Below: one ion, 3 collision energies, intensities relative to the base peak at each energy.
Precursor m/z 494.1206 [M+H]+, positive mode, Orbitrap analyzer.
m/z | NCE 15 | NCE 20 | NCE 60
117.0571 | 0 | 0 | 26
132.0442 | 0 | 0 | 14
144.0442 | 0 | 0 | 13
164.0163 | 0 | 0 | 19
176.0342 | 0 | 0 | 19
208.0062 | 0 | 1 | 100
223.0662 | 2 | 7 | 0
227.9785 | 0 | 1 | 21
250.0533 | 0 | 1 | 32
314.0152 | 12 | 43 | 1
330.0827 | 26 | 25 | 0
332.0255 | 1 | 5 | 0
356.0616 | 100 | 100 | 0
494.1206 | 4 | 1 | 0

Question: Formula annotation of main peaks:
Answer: 356.0616 C15H18NO5S2+, 330.0827 C14H20NO4S2+, 314.0152 C12H12NO5S2+, 250.0533 C12H12NO3S+, 132.0442 C8H6NO+
Question: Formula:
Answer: C22H24FN3O5S2
Question: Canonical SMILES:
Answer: CCCS(=O)(=O)c1c(S(=O)(=O)CCC)c2ccccn2c1C(=O)NN=Cc1cccc(F)c1
